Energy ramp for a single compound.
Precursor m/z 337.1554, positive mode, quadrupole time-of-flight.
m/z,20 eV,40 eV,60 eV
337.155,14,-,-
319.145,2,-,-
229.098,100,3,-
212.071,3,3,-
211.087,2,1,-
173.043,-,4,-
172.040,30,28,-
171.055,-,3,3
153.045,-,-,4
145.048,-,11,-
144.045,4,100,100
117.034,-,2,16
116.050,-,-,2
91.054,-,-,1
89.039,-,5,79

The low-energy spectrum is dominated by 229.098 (C13H13N2O2+), the high-energy spectrum by 144.045 (C9H6NO+).
adduct	[M+H]+
formula	C20H20N2O3
name	N-[2-(3-methylphenoxy)propyl]-1-oxo-1,2-dihydroisoquinoline-3-carboxamide
smiles	Cc1cccc(OC(C)CNC(=O)c2cc3ccccc3c(=O)[nH]2)c1
